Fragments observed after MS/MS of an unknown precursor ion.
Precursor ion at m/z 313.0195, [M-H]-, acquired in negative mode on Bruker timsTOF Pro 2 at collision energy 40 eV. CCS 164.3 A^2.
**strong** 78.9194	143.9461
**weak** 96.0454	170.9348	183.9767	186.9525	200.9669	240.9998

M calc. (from [M-H]-): 313.0195 + 1.0073 = 314.0268 Da
Elemental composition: C12H15BrN2O3, +0.5 ppm, RDBE 6.
Which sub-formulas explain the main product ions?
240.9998 C9H10BrN2O-, loss of C3H4O2
183.9767 C7H7BrN-, loss of C5H7NO3
143.9461 C4H3BrN-, loss of C8H11NO3
78.9194 Br-, loss of C12H14N2O3; bromide
Assign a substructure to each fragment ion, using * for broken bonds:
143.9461 *c1cc(Br)cn1*
Identified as 2-[1-(4-bromo-1-ethyl-1H-pyrrol-2-yl)-N-(prop-2-en-1-yl)formamido]acetic acid (C12H15BrN2O3); SMILES: C=CCN(CC(=O)O)C(=O)c1cc(Br)cn1CC
